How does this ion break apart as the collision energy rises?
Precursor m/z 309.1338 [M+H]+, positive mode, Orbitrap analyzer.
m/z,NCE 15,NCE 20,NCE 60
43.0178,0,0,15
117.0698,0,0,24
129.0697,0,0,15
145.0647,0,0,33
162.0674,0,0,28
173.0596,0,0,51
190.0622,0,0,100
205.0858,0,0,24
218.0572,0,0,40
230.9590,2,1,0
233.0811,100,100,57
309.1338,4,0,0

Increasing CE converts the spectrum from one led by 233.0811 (C13H13O4+) to one led by 190.0622 (C11H10O3+).
Fragments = 233.0811 C13H13O4+; 218.0572 C12H10O4+; 205.0858 C12H13O3+; 190.0622 C11H10O3+; 173.0596 C11H9O2+; 162.0674 C10H10O2+; 145.0647 C10H9O+; 43.0178 C2H3O+
Formula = C16H20O6
Smiles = COCCOCCc1c(C)c2cc(OC)c(O)cc2oc1=O
